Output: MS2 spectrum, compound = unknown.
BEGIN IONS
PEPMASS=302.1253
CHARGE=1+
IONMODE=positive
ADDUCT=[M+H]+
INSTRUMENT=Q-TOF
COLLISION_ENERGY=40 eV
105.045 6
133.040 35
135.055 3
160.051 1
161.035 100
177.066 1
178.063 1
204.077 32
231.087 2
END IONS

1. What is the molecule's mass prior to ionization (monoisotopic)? 301.1175
2. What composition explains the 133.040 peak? C7H5N2O+
3. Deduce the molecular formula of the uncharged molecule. C14H15N5O3
4. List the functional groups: amide; benzene ring; imidazole
5. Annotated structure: CCOc1nc2cc(C(=O)NC(C)c3ncon3)ccc2[nH]1
